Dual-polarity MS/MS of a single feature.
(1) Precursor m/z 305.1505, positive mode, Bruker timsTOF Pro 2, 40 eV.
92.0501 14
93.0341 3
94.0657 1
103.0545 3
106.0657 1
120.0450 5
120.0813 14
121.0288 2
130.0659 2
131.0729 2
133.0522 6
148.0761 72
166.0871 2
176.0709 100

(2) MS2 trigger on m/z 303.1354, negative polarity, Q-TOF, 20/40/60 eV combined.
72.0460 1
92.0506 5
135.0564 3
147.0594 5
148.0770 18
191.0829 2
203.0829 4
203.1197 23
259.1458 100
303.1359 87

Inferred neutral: 304.1432 from 305.1505 as [M+H]+, 304.1427 from 303.1354 as [M-H]-
Formula: C16H20N2O4. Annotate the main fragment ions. from the [M+H]+ precursor, 176.0709 C10H10NO2+, 148.0761 C9H10NO+, 133.0522 C8H7NO+, 120.0813 C8H10N+, 92.0501 C6H6N+. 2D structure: CCC(=O)Nc1cccc(C(=O)N2CC(C)C(C(=O)O)C2)c1.
